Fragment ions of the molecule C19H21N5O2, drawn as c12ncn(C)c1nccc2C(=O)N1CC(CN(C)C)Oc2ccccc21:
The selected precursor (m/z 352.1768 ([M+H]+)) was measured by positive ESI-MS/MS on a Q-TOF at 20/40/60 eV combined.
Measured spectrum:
91.0297 7
102.0918 16
105.0452 7
132.0560 96
150.0665 6
160.0509 83
307.1200 6
352.1770 100
